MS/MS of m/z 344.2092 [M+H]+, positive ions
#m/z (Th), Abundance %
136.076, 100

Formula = C18H25N5O2
Precursor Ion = C18H26N5O2+
Fragments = 136.076 C8H10NO+
Smiles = [nH]1nc(C2CC2)nc1C1CCC(CNC(=O)c2cc(C)n(C)c2C)O1
Instrument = Bruker timsTOF Pro 2
Collision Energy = 40 eV
Ccs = 185.1
